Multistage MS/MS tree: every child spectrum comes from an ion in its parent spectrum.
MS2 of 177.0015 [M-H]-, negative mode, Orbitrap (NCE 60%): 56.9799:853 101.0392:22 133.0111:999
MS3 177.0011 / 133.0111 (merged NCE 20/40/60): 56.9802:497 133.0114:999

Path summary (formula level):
C9H5O2S-, minus CO2 gives C8H5S-
1. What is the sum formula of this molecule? C9H6O2S
2. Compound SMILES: O=C(O)c1cc2ccccc2s1
